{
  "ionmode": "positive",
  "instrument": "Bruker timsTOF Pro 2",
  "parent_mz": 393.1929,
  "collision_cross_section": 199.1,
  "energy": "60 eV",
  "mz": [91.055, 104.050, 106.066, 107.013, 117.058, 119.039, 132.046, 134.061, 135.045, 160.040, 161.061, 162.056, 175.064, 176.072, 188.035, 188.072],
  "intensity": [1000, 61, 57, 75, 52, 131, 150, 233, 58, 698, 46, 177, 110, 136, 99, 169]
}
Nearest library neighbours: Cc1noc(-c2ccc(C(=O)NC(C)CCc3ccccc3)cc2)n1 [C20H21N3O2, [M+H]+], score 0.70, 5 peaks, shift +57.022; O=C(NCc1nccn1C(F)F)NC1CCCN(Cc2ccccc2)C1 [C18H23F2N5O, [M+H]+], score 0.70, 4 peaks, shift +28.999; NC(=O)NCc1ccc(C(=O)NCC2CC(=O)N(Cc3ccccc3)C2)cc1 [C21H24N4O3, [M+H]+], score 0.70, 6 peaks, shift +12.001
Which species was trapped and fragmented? [M+H]+
Based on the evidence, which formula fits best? C22H24N4O3
Major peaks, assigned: 135.045 C8H7O2+, 117.058 C8H7N+, 107.013 C6H3O2+, 91.055 C7H7+
What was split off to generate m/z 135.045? C14H18N4O
Rings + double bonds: 13
Translate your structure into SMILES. CCC(Cc1ccccc1)NC(=O)c1nnn(-c2ccc3c(c2)OCCO3)c1C
Compound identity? 1-(2,3-dihydro-1,4-benzodioxin-6-yl)-5-methyl-N-(1-phenylbutan-2-yl)-1H-1,2,3-triazole-4-carboxamide
